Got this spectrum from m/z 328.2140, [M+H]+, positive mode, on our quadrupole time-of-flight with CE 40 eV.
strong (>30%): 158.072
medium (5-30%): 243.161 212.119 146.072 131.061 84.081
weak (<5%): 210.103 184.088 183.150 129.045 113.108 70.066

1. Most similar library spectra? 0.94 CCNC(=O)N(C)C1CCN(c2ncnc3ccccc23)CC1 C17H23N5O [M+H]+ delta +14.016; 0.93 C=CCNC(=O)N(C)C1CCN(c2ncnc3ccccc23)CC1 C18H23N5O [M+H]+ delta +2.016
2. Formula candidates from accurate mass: C18H25N5O (+2.5 ppm), C12H27F2N5O3 (-4.5 ppm), C17H29NO5 (+6.6 ppm), C15H31F2NO2S (+7.2 ppm), C15H29N5OS (-7.8 ppm); 17 CHNOPSFCl formulas within 10 ppm
3. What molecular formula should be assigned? C18H25N5O
4. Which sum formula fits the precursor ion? C18H26N5O+
5. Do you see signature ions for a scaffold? 84.081 = tetrahydropyridinium (piperidine type)
6. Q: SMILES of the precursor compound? CC(C)NC(=O)N(C)C1CCN(c2ncnc3ccccc23)CC1
7. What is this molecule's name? 1-methyl-3-(propan-2-yl)-1-[1-(quinazolin-4-yl)piperidin-4-yl]urea
